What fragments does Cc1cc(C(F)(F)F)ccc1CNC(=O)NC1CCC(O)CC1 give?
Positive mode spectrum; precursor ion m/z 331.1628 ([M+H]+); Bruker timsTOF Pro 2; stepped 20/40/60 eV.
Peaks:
strong (>30%): 173.058 [C9H8F3+] 331.163 [C16H22F3N2O2+]
medium (5-30%): 98.097 [C6H12N+] 133.046 153.052 233.090 [C10H12F3N2O+]
weak (<5%): 79.055 81.071 [C6H9+] 123.061 [C8H8F+] 127.037 190.083 [C9H11F3N+] 313.152 [C16H20F3N2O+]
Ion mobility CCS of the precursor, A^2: 176.5
